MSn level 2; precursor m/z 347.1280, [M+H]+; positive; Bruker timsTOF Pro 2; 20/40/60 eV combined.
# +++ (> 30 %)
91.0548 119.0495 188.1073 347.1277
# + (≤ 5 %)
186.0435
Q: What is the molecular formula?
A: C17H19ClN4O2
Q: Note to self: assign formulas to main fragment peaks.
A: 188.1073 C12H14NO+, 119.0495 C8H7O+, 91.0548 C7H7+
Q: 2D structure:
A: COc1ncc(Cl)c(N2CCN(C(=O)c3ccc(C)cc3)CC2)n1
